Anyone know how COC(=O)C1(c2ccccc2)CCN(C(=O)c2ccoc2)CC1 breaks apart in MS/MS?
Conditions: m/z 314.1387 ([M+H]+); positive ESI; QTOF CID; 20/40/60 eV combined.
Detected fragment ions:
30-100%: [95.0138 [C5H3O2+]	254.1187 [C16H16NO2+]	314.1389 [C18H20NO4+]]
5-30%: [124.0402 [C6H6NO2+]]
0-5%: [128.0634 [C10H8+]	143.0865 [C11H11+]]
